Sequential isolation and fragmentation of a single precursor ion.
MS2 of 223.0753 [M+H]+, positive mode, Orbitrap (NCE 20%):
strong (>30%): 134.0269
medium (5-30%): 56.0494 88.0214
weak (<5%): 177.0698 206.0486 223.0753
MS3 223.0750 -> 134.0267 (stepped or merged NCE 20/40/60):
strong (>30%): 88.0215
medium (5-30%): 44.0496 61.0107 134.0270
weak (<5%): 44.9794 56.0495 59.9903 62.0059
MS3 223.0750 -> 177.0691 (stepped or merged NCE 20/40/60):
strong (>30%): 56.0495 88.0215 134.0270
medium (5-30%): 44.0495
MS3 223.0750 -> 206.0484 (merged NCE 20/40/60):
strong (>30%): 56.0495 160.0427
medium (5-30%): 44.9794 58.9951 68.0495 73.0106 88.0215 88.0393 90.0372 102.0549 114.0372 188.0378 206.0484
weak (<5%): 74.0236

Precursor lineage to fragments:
C7H15N2O4S+ -(C3H7NO2)-> C4H8NO2S+
C7H15N2O4S+ -(CH2O2)-> C6H13N2O2S+
C7H15N2O4S+ -(H3N)-> C7H12NO4S+
What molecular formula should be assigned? C7H14N2O4S. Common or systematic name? L-cystathionine. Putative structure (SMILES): NC(CCSCC(N)C(=O)O)C(=O)O. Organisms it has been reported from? Caenorhabditis elegans, Spinacia oleracea, among others.
